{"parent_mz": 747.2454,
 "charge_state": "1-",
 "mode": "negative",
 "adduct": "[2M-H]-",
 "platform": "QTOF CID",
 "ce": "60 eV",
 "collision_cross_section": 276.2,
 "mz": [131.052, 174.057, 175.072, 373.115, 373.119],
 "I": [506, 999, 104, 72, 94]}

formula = C22H18N2O4
precursor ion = C44H35N4O8-
fragments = 373.119 C22H17N2O4-; 174.057 C10H8NO2-
smiles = O=C(NCc1ccc(NC(=O)c2ccco2)cc1)C1=Cc2ccccc2OC1
